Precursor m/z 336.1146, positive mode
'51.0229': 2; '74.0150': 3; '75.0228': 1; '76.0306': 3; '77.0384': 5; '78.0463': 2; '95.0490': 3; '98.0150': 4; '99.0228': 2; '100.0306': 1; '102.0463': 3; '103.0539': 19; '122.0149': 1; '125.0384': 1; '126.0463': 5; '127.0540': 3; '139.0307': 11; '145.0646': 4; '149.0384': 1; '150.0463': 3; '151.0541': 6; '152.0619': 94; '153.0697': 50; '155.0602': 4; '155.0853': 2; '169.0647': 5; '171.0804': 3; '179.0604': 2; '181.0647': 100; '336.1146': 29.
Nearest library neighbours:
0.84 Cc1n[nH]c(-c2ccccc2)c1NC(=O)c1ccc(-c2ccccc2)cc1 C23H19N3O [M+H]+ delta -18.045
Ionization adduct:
[M+H]+
Candidate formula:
C21H18ClNO
Any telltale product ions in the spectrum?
77.0384 = phenyl
Inferred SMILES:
O=C(NCCc1cccc(Cl)c1)c1ccc(-c2ccccc2)cc1
Instrument:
Orbitrap ID-X, MSn scans merged into one pseudo-MS2
Collision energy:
NCE 20/30/40/60 merged
